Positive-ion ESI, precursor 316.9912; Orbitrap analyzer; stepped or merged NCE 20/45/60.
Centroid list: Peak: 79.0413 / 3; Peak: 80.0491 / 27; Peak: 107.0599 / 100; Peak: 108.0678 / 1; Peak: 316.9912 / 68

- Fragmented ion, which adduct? [M+H]+
- So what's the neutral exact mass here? 315.9840
- Molecular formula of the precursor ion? C12H11Cl2N2O2S+
- For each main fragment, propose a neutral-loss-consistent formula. 107.0599 C6H7N2+, 80.0491 C5H6N+, 79.0413 C5H5N+
- Assign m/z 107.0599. C6H7N2+
- What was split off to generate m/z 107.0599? C6H4Cl2O2S
- Based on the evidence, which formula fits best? C12H10Cl2N2O2S
- Sum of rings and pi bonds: 8
- functional_groups: sulfonamide, benzene ring, pyridine, aryl chloride
- What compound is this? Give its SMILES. O=S(=O)(NCc1ccncc1)c1cc(Cl)ccc1Cl
